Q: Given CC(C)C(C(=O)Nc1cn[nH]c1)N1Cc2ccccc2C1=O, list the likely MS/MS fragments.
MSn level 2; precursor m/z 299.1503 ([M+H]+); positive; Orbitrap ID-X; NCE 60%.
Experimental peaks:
[55.0540,34]
[91.0540,3]
[116.0492,6]
[119.0489,2]
[132.0443,3]
[134.0598,100]
[146.0599,40]
[188.1071,36]
